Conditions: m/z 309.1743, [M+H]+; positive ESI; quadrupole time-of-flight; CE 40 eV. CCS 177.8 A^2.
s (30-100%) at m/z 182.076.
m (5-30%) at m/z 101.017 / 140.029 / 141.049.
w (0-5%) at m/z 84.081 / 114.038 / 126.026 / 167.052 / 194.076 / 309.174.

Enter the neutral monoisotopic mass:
308.1671
What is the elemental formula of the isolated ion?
C15H25N4OS+
Top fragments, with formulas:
182.076 C8H12N3S+; 140.029 C5H6N3S+
Identify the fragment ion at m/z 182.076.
C8H12N3S+
m/z 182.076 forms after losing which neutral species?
C7H13NO
Suggest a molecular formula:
C15H24N4OS
What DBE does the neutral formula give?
6
Contained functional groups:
secondary amine; imidazole
Structure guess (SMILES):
Cc1nn2c(CNC3(C)CCOCC3)c(C(C)C)nc2s1
Identity:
4-methyl-N-{[2-methyl-6-(propan-2-yl)imidazo[2,1-b][1,3,4]thiadiazol-5-yl]methyl}oxan-4-amine
